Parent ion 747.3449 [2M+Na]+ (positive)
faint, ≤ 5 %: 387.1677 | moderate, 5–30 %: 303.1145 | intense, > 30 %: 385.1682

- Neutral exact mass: 362.1776
- Predicted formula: C18H26N4O2S
- Determine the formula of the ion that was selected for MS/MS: C36H52N8NaO4S2+
- Compound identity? 1-[2-(4-tert-butyl-1,3-thiazol-2-yl)morpholin-4-yl]-3-(4-methyl-1H-pyrazol-1-yl)propan-1-one
- Report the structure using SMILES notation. Cc1cnn(CCC(=O)N2CCOC(c3nc(C(C)(C)C)cs3)C2)c1
- Instrument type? Bruker timsTOF Pro 2
- Energy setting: 60 eV
- CCS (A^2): 272.8
